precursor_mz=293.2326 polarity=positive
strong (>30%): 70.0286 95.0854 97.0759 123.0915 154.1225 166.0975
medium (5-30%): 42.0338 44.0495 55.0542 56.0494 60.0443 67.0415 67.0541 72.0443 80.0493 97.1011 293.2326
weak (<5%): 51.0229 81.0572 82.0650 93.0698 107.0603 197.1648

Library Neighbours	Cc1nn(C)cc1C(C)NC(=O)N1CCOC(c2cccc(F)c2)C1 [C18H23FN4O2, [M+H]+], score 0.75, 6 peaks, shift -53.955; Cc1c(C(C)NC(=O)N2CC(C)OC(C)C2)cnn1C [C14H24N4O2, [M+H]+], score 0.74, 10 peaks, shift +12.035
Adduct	[M+H]+
Candidate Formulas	C15H32O5 (+1.2 ppm), C9H25FN10 (+1.9 ppm), C16H28N4O (-3.4 ppm)
Formula	C16H28N4O
Smiles	Cc1c(C(C)NC(=O)N(C)CC2CCCCC2)cnn1C
Instrument	Orbitrap ID-X, MSn scans merged into one pseudo-MS2
Collision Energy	merged NCE 20/30/40/60
